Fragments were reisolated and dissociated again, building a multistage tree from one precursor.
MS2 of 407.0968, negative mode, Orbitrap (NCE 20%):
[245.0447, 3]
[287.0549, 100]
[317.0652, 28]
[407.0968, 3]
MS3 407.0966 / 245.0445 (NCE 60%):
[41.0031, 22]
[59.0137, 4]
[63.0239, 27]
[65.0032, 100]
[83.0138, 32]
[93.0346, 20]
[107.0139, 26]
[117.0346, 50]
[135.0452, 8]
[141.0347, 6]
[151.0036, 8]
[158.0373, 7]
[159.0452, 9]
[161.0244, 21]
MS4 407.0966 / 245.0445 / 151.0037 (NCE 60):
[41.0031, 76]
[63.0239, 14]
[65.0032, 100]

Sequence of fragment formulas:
C19H19O10-, minus C6H10O5 gives C13H9O5-, minus C6H6O gives C7H3O4-
adduct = [M-H]-
formula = C19H20O10
np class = Polyketides / Phloroglucinols
name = Iriflophenone 3-C-glucoside
smiles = O=C(c1ccc(O)cc1)c1c(O)cc(O)c(C2OC(CO)C(O)C(O)C2O)c1O
